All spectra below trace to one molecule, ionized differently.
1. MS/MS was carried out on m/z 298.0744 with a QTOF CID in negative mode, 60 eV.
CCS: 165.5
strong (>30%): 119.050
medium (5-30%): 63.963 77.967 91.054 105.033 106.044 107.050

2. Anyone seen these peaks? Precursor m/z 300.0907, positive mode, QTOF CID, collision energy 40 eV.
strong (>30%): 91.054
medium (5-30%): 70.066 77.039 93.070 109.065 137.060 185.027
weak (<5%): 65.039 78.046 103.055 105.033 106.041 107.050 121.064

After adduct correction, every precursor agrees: 299.0817 from 298.0744 as [M-H]-; 299.0834 from 300.0907 as [M+H]+.
{"formula": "C13H17NO5S", "fragments": "from the [M+H]+ precursor, 185.027 C8H9O3S+, 93.070 C7H9+, 91.054 C7H7+, 77.039 C6H5+, 70.066 C4H8N+", "smiles": "COc1ccc(C)cc1S(=O)(=O)N1CCCC1C(=O)O"}
